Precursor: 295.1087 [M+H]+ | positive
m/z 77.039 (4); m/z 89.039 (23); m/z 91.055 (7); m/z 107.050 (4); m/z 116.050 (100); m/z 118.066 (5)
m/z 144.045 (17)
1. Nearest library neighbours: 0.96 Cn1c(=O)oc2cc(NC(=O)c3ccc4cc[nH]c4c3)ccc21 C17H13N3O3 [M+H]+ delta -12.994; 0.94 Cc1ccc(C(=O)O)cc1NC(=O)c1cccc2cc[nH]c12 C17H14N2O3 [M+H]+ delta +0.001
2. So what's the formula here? C17H14N2O3
3. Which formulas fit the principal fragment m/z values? 144.045 C9H6NO+, 116.050 C8H6N+, 89.039 C7H5+
4. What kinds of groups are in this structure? carboxylic acid; amide; benzene ring; indole
5. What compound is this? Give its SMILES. Cc1ccc(C(=O)O)cc1NC(=O)c1ccc2cc[nH]c2c1
6. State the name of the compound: 3-(1H-indole-6-amido)-4-methylbenzoic acid
7. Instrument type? Bruker timsTOF Pro 2
8. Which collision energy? 60 eV
9. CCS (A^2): 172.2
